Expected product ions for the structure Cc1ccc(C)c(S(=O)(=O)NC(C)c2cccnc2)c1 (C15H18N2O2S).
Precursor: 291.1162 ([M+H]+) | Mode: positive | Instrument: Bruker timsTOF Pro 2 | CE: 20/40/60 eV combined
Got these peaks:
78.0340, 4 = C5H4N+; 79.0417, 26 = C5H5N+; 80.0494, 17 = C5H6N+; 105.0704, 5 = C8H9+; 106.0655, 29 = C7H8N+; 107.0615, 53 = C6H7N2+; 121.0768, 14 = C7H9N2+; 291.1171, 100 = C15H19N2O2S+
Collision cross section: 170.4
